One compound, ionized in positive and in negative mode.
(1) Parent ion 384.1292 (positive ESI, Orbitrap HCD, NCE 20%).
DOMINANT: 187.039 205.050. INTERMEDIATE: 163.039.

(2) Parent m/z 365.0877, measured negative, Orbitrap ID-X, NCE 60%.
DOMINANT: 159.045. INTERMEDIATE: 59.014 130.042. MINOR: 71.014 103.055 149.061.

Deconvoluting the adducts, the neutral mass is 366.0954 from 384.1292 as [M+NH4]+, 366.0950 from 365.0877 as [M-H]-.
Formula	C17H18O9
Fragments	from the [M-H]- precursor, 159.045 C10H7O2-, 130.042 C9H6O-, 59.014 C2H3O2-
Smiles	O=C(O)C=Cc1ccc2occc2c1OC1OC(CO)C(O)C(O)C1O
